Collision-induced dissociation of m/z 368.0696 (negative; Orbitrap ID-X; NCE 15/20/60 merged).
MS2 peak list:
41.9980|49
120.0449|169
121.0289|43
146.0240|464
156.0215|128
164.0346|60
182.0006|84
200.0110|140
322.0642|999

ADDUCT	[M+HCOO]-
PRECURSOR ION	C17H16ClFNO5-
FRAGMENTS	322.0642 C16H14ClFNO3-; 146.0240 C8H4NO2-; 120.0449 C7H6NO-
NEUTRAL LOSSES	CH2O2 (formic acid from the adduct) to 322.0642
FORMULA	C16H15ClFNO3
RDBE	9
SMILES	O=C(NCc1ccc(Cl)c(O)c1)OCCc1ccc(F)cc1
NAME	4-FLUOROPHENETHYL 4-CHLORO-3-HYDROXYBENZYLCARBAMATE
